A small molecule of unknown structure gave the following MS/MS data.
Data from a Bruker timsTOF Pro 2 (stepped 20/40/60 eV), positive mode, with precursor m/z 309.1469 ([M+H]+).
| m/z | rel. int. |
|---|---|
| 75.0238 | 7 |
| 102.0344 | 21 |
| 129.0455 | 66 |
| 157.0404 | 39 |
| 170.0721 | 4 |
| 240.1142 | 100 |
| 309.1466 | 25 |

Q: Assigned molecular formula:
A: C16H16N6O
Q: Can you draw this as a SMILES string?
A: O=C(c1ccnc2ccncc12)N1CCCC1Cn1ccnn1
